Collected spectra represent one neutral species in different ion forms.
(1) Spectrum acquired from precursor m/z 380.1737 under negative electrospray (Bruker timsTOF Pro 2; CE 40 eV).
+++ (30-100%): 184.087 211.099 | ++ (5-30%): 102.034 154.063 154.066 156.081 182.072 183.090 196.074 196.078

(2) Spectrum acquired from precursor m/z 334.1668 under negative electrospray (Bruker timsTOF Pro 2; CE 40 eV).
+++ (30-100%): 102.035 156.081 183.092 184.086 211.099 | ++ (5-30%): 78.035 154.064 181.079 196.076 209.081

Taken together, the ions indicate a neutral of 335.1755 from 380.1737 as [M+HCOO]-, 335.1741 from 334.1668 as [M-H]-.
formula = C19H21N5O
fragments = from the [M-H]- precursor, 211.099 C12H11N4-; 184.086 C11H10N3-; 183.092 C12H11N2-; 102.035 C7H4N-; 78.035 C5H4N-
smiles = O=C(NC1CC=CCC1)N1CCc2nnc(-c3ccncc3)cc2C1
